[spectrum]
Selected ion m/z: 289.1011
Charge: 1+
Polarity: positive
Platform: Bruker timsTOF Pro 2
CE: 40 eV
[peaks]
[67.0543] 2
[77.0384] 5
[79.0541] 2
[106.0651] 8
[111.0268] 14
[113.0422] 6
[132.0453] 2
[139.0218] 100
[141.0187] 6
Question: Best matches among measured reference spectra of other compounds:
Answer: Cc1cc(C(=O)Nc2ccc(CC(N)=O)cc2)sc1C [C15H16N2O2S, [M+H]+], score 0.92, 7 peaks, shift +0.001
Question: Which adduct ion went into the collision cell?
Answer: [M+H]+
Question: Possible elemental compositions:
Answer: C7H18ClFN6OS (+1.0 ppm), C15H16N2O2S (+2.0 ppm), C14H21ClO2S (-4.4 ppm), C9H21ClN2O4S (+9.6 ppm), C12H20N2O2S2 (-9.7 ppm); 43 CHNOPSFCl formulas within 10 ppm
Question: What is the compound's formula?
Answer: C15H16N2O2S
Question: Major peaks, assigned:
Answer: 139.0218 C7H7OS+; 113.0422 C6H9S+; 111.0268 C6H7S+; 106.0651 C7H8N+; 77.0384 C6H5+
Question: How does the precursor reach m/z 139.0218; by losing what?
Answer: C8H10N2O
Question: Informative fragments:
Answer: 77.0384 = phenyl
Question: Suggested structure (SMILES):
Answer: C(N)(=O)Cc1ccc(NC(=O)c2cc(C)sc2C)cc1
Question: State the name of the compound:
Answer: N-[4-(carbamoylmethyl)phenyl]-2,5-dimethylthiophene-3-carboxamide
